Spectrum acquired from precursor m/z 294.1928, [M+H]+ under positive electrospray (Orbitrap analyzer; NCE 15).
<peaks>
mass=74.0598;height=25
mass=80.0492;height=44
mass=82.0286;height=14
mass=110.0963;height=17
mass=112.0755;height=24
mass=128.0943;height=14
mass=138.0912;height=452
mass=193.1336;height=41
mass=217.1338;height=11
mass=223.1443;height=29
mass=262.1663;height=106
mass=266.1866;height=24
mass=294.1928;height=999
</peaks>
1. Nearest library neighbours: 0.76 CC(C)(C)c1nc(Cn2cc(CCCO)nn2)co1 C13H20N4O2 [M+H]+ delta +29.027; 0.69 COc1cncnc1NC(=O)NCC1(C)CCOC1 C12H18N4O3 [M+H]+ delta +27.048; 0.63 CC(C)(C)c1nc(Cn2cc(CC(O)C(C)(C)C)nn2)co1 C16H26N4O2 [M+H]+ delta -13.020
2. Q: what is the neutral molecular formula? C14H23N5O2
3. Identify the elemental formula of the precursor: C14H24N5O2+
4. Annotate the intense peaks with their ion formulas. 262.1663 C13H20N5O+, 138.0912 C8H12NO+, 80.0492 C5H6N+
5. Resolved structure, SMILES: COCC(N)Cc1cn(Cc2coc(C(C)(C)C)n2)nn1
